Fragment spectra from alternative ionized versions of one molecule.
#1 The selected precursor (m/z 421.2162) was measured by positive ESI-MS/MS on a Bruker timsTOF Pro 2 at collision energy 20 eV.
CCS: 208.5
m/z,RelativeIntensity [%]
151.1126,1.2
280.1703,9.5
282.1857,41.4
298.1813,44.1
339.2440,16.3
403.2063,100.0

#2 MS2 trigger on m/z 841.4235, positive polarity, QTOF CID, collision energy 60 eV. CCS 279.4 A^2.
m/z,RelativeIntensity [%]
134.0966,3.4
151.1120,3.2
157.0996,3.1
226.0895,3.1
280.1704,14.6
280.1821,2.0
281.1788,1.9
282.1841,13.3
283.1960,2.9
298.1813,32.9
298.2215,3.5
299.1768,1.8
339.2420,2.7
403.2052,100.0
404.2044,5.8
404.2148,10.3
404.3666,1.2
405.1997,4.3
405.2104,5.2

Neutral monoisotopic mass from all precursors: 420.2089 from 421.2162 as [M+H]+, 420.2081 from 841.4235 as [2M+H]+.
Formula: C22H32N2O4S
Fragments: from the [2M+H]+ precursor, 403.2052 C22H31N2O3S+; 298.1813 C19H24NO2+; 280.1704 C19H22NO+; 151.1120 C10H15O+; 134.0966 C9H12N+
Smiles: CC(C)NS(=O)(=O)Cc1ccc(CNC(=O)C23CC4CC(CC(O)(C4)C2)C3)cc1
